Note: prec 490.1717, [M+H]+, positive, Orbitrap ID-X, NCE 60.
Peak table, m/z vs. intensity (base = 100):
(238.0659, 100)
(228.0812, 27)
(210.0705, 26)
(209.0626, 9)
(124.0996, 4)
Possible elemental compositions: C31H21F2N3O (-1.7 ppm), C26H24FN5O2S (+1.9 ppm), C19H34Cl2F5NOS (-2.9 ppm); 157 CHNOPSFCl formulas within 5 ppm
Which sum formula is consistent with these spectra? C26H24FN5O2S
Canonical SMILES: c1(C(=O)N2CC(N3CCN(C(=O)c4nccs4)CC3)C2)ccc2c(ccn2-c2ccc(F)cc2)c1
